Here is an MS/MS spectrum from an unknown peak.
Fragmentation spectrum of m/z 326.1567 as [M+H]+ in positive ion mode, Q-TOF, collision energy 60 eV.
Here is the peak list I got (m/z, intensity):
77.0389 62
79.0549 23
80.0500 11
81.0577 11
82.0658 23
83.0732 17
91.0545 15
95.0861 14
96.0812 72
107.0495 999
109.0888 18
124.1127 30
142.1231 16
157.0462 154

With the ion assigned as [M+H]+, the free molecule has mass 326.1567 - 1.0073 = 325.1494.
formula_candidates=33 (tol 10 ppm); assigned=C17H21F2NO3; error=+1.5 ppm; rdbe=7
Interpreting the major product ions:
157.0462 C8H7F2O+, loss of C9H15NO2
124.1127 C8H14N+, loss of C9H8F2O3
107.0495 C7H7O+, loss of C10H15F2NO2; hydroxybenzyl
96.0812 C6H10N+, loss of C11H12F2O3
77.0389 C6H5+, loss of C11H17F2NO3; phenyl
Substructure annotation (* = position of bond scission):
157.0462 *Cc1ccc(OC(F)F)cc1
107.0495 *Cc1ccc(O*)cc1
77.0389 *c1ccc(*)cc1
Our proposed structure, O=C(Cc1ccc(OC(F)F)cc1)N1CCC2(CCCOC2)C1, matches the formula C17H21F2NO3.
